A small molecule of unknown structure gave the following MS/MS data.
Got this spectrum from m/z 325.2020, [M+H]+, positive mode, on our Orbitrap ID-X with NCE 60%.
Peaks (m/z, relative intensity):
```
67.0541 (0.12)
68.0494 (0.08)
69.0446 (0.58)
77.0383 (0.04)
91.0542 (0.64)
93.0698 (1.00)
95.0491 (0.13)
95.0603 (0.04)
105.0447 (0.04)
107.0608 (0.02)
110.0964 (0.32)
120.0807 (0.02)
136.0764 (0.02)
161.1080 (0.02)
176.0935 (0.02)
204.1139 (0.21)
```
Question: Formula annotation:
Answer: C19H24N4O
Question: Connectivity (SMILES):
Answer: Cc1ccc(NC(=O)N2C3CCC2CC(n2cccn2)C3)cc1C
